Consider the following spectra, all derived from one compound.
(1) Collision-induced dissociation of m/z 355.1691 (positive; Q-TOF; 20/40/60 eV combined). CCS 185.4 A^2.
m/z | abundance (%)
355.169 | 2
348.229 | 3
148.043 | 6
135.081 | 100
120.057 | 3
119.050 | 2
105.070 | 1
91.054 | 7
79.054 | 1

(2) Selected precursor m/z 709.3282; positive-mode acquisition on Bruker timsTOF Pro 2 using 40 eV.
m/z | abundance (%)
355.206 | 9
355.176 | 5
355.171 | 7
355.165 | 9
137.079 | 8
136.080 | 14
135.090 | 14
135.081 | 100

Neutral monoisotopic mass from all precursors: 354.1618 from 355.1691 as [M+H]+; 354.1605 from 709.3282 as [2M+H]+.
What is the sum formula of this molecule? C17H26N2O4S. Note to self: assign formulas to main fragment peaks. from the [M+H]+ precursor, 148.043 C5H10NO2S+; 135.081 C9H11O+; 91.054 C7H7+. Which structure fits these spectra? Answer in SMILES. COc1ccc(CN(C)C(=O)CC2CS(=O)(=O)CCN2C)cc1C. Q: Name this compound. N-[(4-methoxy-3-methylphenyl)methyl]-N-methyl-2-(4-methyl-1,1-dioxo-1lambda6-thiomorpholin-3-yl)acetamide.
